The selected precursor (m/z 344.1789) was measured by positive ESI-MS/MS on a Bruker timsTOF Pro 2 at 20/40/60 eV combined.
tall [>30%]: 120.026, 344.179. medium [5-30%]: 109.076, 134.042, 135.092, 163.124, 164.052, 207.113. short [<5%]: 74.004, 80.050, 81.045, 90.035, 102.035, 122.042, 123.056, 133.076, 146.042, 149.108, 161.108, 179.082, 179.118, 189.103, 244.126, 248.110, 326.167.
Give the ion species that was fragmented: [M+H]+
Candidate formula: C16H23F2N3O3
Top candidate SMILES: CCn1cc(C2OCCCC2C(=O)N2CCOCC(F)(F)C2)cn1
